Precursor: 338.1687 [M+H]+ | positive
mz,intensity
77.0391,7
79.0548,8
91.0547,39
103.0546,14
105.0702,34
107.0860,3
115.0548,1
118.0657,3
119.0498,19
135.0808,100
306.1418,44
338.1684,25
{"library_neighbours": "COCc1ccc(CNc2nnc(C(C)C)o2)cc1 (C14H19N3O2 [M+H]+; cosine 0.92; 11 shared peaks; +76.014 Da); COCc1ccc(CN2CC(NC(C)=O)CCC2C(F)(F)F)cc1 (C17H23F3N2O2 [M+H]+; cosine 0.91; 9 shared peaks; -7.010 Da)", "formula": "C17H21F2N3O2", "fragments": "306.1418 C16H18F2N3O+, 135.0808 C9H11O+, 105.0702 C8H9+, 103.0546 C8H7+, 91.0547 C7H7+", "smiles": "C(Nc1nnc(C2CCC(F)(F)CC2)o1)c1ccc(COC)cc1", "name": "5-(4,4-difluorocyclohexyl)-N-{[4-(methoxymethyl)phenyl]methyl}-1,3,4-oxadiazol-2-amine", "instrument": "Bruker timsTOF Pro 2", "collision_energy": "20/40/60 eV combined"}
